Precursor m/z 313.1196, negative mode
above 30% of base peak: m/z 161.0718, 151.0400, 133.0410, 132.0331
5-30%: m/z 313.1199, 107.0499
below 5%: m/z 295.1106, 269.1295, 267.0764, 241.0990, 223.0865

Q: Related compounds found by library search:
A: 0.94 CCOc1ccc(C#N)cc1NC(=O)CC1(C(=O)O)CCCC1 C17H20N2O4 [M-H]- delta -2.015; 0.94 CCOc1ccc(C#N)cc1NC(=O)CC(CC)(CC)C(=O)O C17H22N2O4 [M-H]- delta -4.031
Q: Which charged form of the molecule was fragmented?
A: [M-H]-
Q: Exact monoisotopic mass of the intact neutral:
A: 314.1267
Q: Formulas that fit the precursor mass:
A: C17H18N2O4 (+0.7 ppm), C16H23ClO4 (-5.1 ppm), C15H17F3N2O2 (+8.5 ppm); 50 CHNOPSFCl formulas within 10 ppm
Q: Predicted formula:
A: C17H18N2O4
Q: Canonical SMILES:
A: CCOc1ccc(C#N)cc1NC(=O)C1CC=CCC1C(=O)O
Q: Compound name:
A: 6-[(5-cyano-2-ethoxyphenyl)carbamoyl]cyclohex-3-ene-1-carboxylic acid
Q: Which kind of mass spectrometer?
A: Bruker timsTOF Pro 2
Q: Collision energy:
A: 20 eV
Q: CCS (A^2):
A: 173.9
